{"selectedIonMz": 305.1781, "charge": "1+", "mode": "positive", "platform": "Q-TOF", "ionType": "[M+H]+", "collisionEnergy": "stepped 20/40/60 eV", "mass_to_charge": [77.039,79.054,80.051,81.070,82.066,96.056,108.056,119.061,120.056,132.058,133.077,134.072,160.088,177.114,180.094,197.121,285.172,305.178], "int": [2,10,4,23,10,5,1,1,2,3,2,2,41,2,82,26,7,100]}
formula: C16H21FN4O
smiles: O=C(NCC1CC(F)CN1c1cccnn1)C1CC=CCC1
